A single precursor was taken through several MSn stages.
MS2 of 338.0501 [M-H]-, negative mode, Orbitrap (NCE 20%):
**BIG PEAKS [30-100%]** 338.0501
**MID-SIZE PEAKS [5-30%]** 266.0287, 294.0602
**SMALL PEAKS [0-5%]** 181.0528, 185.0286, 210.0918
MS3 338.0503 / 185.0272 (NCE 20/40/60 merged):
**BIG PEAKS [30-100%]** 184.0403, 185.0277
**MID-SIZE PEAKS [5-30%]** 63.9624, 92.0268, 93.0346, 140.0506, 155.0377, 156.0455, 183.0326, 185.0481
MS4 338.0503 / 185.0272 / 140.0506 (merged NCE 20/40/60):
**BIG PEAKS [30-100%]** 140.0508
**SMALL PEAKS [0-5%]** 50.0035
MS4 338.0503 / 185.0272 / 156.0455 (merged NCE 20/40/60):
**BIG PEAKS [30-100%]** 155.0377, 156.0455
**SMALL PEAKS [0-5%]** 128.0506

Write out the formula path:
C15H13FNO5S-, minus C7H4FNO2 gives C8H9O3S-
FORMULA: C15H14FNO5S
SMILES: CCOc1cccc(S(=O)(=O)Nc2ccc(C(=O)O)cc2F)c1
